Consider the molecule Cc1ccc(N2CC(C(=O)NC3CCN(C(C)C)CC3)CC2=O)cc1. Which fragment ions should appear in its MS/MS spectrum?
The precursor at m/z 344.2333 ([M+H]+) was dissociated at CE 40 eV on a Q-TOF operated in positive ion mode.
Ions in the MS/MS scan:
peaks = {82.065: (2, "C5H8N+"), 84.081: (36, "C5H10N+"), 91.055: (3, "C7H7+"), 120.082: (81, "C8H10N+"), 124.112: (6, "C8H14N+"), 126.128: (100, "C8H16N+"), 138.056: (3, "C7H8NO2+"), 166.087: (8, "C9H12NO2+"), 174.093: (4, "C11H12NO+"), 183.114: (7, "C9H15N2O2+"), 225.161: (14, "C12H21N2O2+"), 237.162: 3, 302.187: (3, "C17H24N3O2+"), 344.235: (24, "C20H30N3O2+")}
